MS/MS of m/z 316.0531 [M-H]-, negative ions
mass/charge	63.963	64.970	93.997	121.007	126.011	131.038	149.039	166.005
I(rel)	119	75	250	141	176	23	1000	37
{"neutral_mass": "317.0601", "candidate_formulas": "C12H16ClN3O3S (+0.9 ppm), C8H9F2N9OS (-4.8 ppm), C10H7N9O4 (-5.4 ppm), C9H15F3N3O2PS (+9.2 ppm); 67 CHNOPSFCl formulas within 10 ppm", "formula": "C12H16ClN3O3S", "fragments": "166.005 C8H5ClNO-; 149.039 C4H9N2O2S-; 126.011 C6H5ClN-; 121.007 C2H5N2O2S-; 93.997 CH4NO2S-; 64.970 HO2S-; 63.963 O2S-", "rdbe": "6", "smiles": "CN1CCCN(CC(=O)Nc2cccc(Cl)c2)S1(=O)=O", "name": "N-(3-chlorophenyl)-2-(6-methyl-1,1-dioxo-1lambda6,2,6-thiadiazinan-2-yl)acetamide", "instrument": "Bruker timsTOF Pro 2", "collision_energy": "60 eV", "ccs": "170.3"}
